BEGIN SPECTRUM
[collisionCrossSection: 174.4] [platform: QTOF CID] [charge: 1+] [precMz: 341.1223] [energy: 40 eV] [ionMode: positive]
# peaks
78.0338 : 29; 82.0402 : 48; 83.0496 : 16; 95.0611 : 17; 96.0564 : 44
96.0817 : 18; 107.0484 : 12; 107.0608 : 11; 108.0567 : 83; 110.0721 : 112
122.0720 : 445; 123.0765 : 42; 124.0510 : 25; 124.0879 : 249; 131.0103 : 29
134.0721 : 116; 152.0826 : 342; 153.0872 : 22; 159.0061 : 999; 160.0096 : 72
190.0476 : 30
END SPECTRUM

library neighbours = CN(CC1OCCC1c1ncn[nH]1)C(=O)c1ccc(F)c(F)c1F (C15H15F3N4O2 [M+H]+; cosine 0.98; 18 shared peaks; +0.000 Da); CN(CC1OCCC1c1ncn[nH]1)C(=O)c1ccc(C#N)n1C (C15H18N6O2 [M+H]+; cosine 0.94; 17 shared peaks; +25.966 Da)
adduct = [M+H]+
neutral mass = 340.1147
candidate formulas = C11H21ClN4O6 (+0.2 ppm), C15H15F3N4O2 (+0.9 ppm), C14H22F2O5S (-1.7 ppm), C10H21F4N2O4P (-7.3 ppm), C10H22ClN6O3P (-8.6 ppm); 77 CHNOPSFCl formulas within 10 ppm
formula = C15H15F3N4O2
smiles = CN(CC1OCCC1c1ncn[nH]1)C(=O)c1cc(F)c(F)cc1F
